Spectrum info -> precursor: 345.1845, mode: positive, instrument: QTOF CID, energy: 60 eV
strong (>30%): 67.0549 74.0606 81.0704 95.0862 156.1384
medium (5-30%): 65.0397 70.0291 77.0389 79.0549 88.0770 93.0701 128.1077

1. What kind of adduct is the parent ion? [M+H]+
2. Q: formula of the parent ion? C16H29N2O4S+
3. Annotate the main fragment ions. 156.1384 C9H18NO+, 95.0862 C7H11+, 81.0704 C6H9+, 74.0606 C3H8NO+, 67.0549 C5H7+
4. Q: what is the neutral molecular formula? C16H28N2O4S
5. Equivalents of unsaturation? 4
6. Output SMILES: C1(C2COCCN(C(=O)NCC3CCS(=O)(=O)CC3)C2)CCC1
